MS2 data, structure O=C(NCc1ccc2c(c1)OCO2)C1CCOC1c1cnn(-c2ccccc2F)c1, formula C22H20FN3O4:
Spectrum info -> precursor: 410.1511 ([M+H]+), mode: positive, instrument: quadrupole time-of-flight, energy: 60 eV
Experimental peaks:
77.0393/0.11
79.0549/0.05
105.0343/0.07
122.0405/0.04
135.0446/1.00 C8H7O2+
163.0671/0.02 C9H8FN2+
191.0621/0.02 C10H8FN2O+
201.0830/0.03 C12H10FN2+
